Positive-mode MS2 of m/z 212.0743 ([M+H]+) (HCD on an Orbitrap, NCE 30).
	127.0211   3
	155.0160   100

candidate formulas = C8H7F2N5 (+0.3 ppm), C10H13NO2S (+1.5 ppm), C7H14FNO3S (-3.9 ppm)
formula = C10H13NO2S
smiles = CC(C)N1Cc2cc(C(=O)O)sc2C1
